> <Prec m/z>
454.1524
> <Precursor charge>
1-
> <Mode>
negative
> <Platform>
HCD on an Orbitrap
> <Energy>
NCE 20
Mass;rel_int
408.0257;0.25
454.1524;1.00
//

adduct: [M+Cl]-
candidate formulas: C18H36Cl2FNO2S (+0.5 ppm), C15H33NO10S (+1.1 ppm), C22H24F3N3O2 (+2.2 ppm), C20H21N9O2 (+2.8 ppm); 64 CHNOPSFCl formulas within 5 ppm
formula: C22H24F3N3O2
smiles: CNC(=O)N1CCCC(c2cccc(C(=O)NCc3ccc(C(F)(F)F)cc3)c2)C1
name: N-METHYL-3-[3-({[4-(TRIFLUOROMETHYL)PHENYL]METHYL}CARBAMOYL)PHENYL]PIPERIDINE-1-CARBOXAMIDE
